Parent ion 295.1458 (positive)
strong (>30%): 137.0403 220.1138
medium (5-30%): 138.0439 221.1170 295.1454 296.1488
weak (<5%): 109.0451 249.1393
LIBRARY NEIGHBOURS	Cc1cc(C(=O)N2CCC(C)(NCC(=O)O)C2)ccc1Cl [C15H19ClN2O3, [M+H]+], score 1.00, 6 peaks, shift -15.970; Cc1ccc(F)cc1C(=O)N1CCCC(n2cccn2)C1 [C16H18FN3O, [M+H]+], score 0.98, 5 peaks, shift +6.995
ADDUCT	[M+H]+
NEUTRAL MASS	294.1380
FORMULA	C15H19FN2O3
FRAGMENTS	220.1138 C13H15FNO+, 137.0403 C8H6FO+
NEUTRAL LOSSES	C2H5NO2 (glycine) to 220.1138
SMILES	c1(C(=O)N2CCC(C)(NCC(=O)O)C2)ccc(F)c(C)c1
INSTRUMENT	Bruker timsTOF Pro 2
COLLISION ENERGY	20 eV
CCS	168.8
